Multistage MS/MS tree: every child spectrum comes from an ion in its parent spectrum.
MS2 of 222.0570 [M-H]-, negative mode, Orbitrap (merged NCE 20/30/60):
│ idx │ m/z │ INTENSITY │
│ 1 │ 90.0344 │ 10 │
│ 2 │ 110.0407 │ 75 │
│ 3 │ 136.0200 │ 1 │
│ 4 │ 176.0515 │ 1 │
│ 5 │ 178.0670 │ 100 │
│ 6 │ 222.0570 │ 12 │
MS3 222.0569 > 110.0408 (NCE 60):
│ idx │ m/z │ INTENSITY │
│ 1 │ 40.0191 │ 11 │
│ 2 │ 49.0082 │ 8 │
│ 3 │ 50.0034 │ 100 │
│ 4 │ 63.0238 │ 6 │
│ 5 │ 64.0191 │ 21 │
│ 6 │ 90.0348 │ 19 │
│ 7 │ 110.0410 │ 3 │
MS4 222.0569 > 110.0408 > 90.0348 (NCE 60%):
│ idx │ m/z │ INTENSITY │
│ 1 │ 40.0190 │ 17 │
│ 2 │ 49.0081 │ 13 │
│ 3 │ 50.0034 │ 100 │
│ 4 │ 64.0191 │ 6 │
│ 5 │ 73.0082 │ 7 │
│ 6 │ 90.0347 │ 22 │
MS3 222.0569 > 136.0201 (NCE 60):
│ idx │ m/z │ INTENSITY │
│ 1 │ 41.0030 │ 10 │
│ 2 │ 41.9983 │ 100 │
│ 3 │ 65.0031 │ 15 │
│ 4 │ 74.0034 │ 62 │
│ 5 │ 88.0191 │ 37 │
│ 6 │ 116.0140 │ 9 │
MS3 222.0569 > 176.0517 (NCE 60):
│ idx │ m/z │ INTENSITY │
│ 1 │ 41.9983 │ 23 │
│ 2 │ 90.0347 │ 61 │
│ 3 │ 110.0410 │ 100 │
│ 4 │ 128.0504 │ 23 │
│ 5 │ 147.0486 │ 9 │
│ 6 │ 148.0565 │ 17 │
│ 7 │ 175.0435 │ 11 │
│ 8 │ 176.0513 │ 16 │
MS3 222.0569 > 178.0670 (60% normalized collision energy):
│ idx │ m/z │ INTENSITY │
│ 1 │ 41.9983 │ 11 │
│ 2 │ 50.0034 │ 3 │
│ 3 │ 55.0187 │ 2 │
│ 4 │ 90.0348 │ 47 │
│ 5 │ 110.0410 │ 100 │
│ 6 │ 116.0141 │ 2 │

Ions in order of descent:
C11H9FNO3- -(C5H4O3)-> C6H5FN- -(FH)-> C6H4N-
C11H9FNO3- -(C4H6O2)-> C7H3FNO-
C11H9FNO3- -(CH2O2)-> C10H7FNO-
C11H9FNO3- -(CO2)-> C10H9FNO-
What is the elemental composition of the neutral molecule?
C11H10FNO3
Report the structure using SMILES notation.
O=C(O)C1(C(=O)Nc2cccc(F)c2)CC1
